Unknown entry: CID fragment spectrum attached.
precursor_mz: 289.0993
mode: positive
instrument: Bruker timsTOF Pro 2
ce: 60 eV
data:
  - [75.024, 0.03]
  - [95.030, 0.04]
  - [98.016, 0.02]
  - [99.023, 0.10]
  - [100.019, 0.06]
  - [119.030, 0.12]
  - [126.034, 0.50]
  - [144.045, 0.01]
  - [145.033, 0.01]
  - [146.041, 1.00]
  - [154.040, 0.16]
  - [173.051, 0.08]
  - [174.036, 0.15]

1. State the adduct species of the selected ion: [M+H]+
2. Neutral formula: C15H13FN2O3
3. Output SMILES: CC1(NC(=O)c2cc(F)cc3cccnc23)CCOC1=O
